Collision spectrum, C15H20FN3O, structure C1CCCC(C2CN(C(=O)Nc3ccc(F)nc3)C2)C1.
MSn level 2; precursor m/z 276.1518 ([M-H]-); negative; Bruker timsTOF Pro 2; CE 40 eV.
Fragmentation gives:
276.152 32 / 166.041 208 / 139.030 78 / 137.016 1000
